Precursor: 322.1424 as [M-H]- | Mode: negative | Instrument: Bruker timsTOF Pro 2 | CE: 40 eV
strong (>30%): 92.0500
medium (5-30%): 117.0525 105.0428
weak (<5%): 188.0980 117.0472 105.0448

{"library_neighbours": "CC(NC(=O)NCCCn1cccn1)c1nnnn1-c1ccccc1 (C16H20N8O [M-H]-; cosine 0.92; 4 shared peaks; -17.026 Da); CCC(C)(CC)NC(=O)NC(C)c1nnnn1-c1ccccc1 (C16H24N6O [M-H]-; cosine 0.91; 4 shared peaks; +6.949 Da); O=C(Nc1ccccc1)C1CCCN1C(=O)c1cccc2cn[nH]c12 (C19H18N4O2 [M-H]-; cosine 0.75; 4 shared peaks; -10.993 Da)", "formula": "C16H17N7O", "fragments": "117.0472 C7H5N2-, 92.0500 C6H6N-", "name": "3-[1-(1-phenyl-1H-1,2,3,4-tetrazol-5-yl)ethyl]-1-[(pyridin-4-yl)methyl]urea", "smiles": "CC(NC(=O)NCc1ccncc1)c1nnnn1-c1ccccc1"}
